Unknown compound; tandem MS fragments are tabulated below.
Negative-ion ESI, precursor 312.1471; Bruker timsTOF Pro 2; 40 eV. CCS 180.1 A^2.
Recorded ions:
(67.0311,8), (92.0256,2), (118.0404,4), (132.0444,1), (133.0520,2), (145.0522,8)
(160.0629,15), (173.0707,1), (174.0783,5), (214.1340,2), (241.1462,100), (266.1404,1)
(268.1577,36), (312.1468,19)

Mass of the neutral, [M-H]- basis: 312.1471 + 1.0073 = 313.1544 Da
Neutral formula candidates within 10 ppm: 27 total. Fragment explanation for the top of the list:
C16H19N5O2 +1.6 ppm, 100%
C13H20FN5O3 -2.0 ppm, 100%
C14H24N3O3P -3.7 ppm, 100%
C15H24ClN3O2 -4.2 ppm, 98%
C11H25FN3O4P -7.3 ppm, 96%
Result: C16H19N5O2 (+1.6 ppm, RDBE 10). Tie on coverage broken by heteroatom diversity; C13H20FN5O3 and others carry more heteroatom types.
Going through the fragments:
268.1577 C15H18N5-, loss of carbon dioxide (CO2)
241.1462 C14H17N4-, loss of C2HNO2
174.0783 C8H8N5-, loss of C8H10O2
160.0629 C7H6N5-, loss of C9H12O2
145.0522 C7H5N4-, loss of C9H13NO2
118.0404 C6H4N3-, loss of C10H14N2O2
67.0311 C3H3N2-, loss of C13H15N3O2
Q: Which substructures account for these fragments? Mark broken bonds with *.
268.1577 *C1CC2CCC1CN(c1cncc(-n3cccn3)n1)C2
160.0629 *N(*)c1cncc(-n2cccn2)n1
145.0522 *c1cncc(-n2cccn2)n1
67.0311 *n1cccn1
Correct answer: O=C(O)C1CC2CCC1CN(c1cncc(-n3cccn3)n1)C2 with formula C16H19N5O2
